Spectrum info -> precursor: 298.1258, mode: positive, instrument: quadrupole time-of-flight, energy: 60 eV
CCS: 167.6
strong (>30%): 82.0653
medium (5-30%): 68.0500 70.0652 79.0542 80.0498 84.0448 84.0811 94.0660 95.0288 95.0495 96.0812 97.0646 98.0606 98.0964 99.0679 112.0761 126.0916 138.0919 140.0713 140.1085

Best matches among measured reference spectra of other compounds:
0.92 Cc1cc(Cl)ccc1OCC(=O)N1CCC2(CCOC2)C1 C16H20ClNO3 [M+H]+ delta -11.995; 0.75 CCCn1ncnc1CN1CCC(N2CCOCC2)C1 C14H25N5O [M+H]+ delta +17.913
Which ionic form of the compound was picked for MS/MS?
[M+H]+
Formulas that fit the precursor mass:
C10H23N3O3S2 (+1.5 ppm), C10H21ClFN5S (-1.7 ppm), C15H17F2NO3 (+2.9 ppm), C12H24ClNO3S (+6.7 ppm), C18H16FNO2 (+6.8 ppm); 28 CHNOPSFCl formulas within 10 ppm
Deduce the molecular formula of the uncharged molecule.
C15H17F2NO3
Q: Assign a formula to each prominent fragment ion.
126.0916 C7H12NO+; 98.0964 C6H12N+; 98.0606 C5H8NO+; 96.0812 C6H10N+; 82.0653 C5H8N+
Which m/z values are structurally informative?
70.0652 = pyrrolinium (proline/pyrrolidine immonium)
rdbe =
7
What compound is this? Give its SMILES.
O=C(COc1ccc(F)cc1F)N1CCC2(CCOC2)C1
Compound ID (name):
2-(2,4-difluorophenoxy)-1-{2-oxa-7-azaspiro[4.4]nonan-7-yl}ethan-1-one
